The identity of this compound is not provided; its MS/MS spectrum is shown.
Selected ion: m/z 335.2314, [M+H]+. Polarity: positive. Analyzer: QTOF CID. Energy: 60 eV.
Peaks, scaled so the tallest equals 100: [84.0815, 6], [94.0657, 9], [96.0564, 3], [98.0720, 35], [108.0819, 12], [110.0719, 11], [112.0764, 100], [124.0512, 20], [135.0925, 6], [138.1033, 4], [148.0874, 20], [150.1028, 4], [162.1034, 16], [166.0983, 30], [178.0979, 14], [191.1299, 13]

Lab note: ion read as [M+H]+, so M = 335.2314 - 1.0073 = 334.2241 Da.
formula_candidates=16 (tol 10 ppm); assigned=C15H26N8O; error=+3.5 ppm; rdbe=7
So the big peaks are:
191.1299 C10H15N4+, loss of C5H12N4O
178.0979 C9H12N3O+, loss of C6H15N5
166.0983 C8H12N3O+, loss of C7H15N5
162.1034 C9H12N3+, loss of C6H15N5O
148.0874 C8H10N3+, loss of C7H17N5O
124.0512 C5H6N3O+, loss of C10H21N5
112.0764 C6H10NO+, loss of C9H17N7
108.0819 C7H10N+, loss of C8H17N7O
98.0720 C4H8N3+, loss of C11H19N5O
These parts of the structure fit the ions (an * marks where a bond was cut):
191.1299 *CN1CCCC(*)(Cc2nncn2C)C1
178.0979 *CCCC(O)(C*)Cc1nncn1C
124.0512 *C(*)(O)Cc1nncn1C
98.0720 *Cc1nncn1C
Output: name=1-[(1-tert-butyl-1H-1,2,3,4-tetrazol-5-yl)methyl]-3-[(4-methyl-4H-1,2,4-triazol-3-yl)methyl]piperidin-3-ol; formula=C15H26N8O; smiles=Cn1cnnc1CC1(O)CCCN(Cc2nnnn2C(C)(C)C)C1
